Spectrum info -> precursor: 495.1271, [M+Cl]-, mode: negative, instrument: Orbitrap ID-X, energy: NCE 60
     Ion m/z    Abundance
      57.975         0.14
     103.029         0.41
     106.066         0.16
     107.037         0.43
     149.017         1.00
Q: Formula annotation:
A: C25H24N4O3S
Q: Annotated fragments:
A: 106.066 C7H8N-
Q: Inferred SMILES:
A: C(=O)(CC1C(=O)N(c2ccc(OC)cc2)C(=S)N1Cc1ccncc1)Nc1cccc(C)c1
